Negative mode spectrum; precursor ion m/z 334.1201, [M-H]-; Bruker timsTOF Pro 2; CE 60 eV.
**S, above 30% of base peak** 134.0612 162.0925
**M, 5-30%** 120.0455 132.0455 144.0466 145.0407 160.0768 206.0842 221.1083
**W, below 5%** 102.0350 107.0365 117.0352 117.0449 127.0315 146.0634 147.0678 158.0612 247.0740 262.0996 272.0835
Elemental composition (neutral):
C19H17N3O3
Annotation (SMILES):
CC1CCN(C(=O)c2n[nH]c(=O)c3ccccc23)c2c(O)cccc21
